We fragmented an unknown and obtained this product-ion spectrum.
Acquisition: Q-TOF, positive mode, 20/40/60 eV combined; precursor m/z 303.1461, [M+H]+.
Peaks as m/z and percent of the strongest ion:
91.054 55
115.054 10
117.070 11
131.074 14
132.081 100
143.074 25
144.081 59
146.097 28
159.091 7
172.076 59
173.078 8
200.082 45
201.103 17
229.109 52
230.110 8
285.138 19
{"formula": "C15H18N4O3", "smiles": "Cc1cccc(-n2nnc(C(=O)NCC(C)C(=O)O)c2C)c1", "name": "2-methyl-3-{[5-methyl-1-(3-methylphenyl)-1H-1,2,3-triazol-4-yl]formamido}propanoic acid"}
